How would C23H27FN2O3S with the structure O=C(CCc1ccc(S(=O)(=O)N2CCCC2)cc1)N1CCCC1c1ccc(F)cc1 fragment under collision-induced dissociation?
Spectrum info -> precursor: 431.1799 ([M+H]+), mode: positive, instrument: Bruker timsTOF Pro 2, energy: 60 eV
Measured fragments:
- strong [30-100%]: 109.0455, 147.0611, 149.0771, 160.1129
- medium [5-30%]: 129.0705, 133.0454, 134.0529, 147.0447, 174.1281, 185.0773, 222.0843, 237.1084
Collision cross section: 196.7
